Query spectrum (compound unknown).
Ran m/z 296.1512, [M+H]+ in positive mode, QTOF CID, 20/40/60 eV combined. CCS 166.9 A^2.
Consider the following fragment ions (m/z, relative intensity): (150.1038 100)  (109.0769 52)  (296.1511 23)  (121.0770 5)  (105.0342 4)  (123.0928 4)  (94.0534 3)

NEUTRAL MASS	295.1433
FORMULA	C16H17N5O
RDBE	11
GROUPS	tertiary amine, benzene ring, imidazole
SMILES	C1CN(Cc2nnc(-c3ccccc3)o2)Cc2ncn(C)c21
